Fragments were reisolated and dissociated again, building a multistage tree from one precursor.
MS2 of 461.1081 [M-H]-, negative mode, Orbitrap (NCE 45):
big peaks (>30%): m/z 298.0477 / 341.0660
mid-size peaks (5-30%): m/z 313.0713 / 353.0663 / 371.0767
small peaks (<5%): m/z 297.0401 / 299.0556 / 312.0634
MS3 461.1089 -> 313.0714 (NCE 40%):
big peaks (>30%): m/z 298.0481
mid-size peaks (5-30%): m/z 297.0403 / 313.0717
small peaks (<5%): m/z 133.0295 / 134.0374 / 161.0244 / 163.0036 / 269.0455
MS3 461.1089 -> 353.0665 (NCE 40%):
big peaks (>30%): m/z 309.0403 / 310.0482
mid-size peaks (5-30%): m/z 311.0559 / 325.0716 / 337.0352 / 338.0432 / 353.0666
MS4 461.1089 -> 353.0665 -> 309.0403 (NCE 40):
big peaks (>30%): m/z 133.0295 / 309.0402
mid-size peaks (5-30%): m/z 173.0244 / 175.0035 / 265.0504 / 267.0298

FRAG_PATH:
C22H21O11- -(C5H8O5)-> C17H13O6-
C22H21O11- -(C3H8O4)-> C19H13O7- -(C2H4O)-> C17H9O6-
Formula	C22H22O11
Np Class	Shikimates and Phenylpropanoids / Flavonoids / Flavones
Name	Isoscoparin
Smiles	OCC1OC(c2c(O)cc3oc(-c4ccc(O)c(OC)c4)cc(=O)c3c2O)C(O)C(O)C1O
